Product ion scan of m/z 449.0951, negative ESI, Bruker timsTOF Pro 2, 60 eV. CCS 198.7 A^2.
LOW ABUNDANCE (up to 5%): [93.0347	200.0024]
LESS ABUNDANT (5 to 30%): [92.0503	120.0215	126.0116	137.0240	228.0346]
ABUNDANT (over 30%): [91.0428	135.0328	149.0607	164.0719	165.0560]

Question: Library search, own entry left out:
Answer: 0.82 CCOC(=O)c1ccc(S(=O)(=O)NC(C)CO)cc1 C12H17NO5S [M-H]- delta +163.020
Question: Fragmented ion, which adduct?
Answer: [M-H]-
Question: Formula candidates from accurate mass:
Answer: C16H26ClF3N2O3S2 (-0.4 ppm), C21H23ClN2O5S (+1.7 ppm), C30H14F4 (-1.7 ppm), C13H18F4N4O9 (+3.1 ppm), C10H16F5N10O3P (-9.1 ppm); 357 CHNOPSFCl formulas within 10 ppm
Question: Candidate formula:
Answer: C21H23ClN2O5S
Question: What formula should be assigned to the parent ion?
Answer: C21H22ClN2O5S-
Question: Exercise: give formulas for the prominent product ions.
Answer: 228.0346 C9H10NO4S-, 149.0607 C9H9O2-, 126.0116 C6H5ClN-, 92.0503 C6H6N-, 91.0428 C6H5N-
Question: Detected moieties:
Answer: ester; amide; sulfonamide; benzene ring; piperidine; aryl chloride
Question: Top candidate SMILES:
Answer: N1(S(=O)(=O)c2ccc(C(=O)OCC)cc2)CCC(C(=O)Nc2ccc(Cl)cc2)CC1
